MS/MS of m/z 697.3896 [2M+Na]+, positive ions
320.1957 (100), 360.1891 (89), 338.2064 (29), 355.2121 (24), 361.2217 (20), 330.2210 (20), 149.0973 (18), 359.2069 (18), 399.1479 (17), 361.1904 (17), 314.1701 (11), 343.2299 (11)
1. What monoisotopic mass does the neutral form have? 337.2002
2. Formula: C17H27N3O4
3. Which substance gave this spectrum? rac-N-[(1R,2R)-2-hydroxy-4-[(1H-pyrazol-1-yl)methyl]cyclopentyl]-4-(methoxymethyl)oxane-4-carboxamide
4. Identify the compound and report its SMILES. COCC1(C(=O)NC2CC(Cn3cccn3)CC2O)CCOCC1
5. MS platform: Bruker timsTOF Pro 2
6. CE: 40 eV
7. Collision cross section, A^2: 253.3
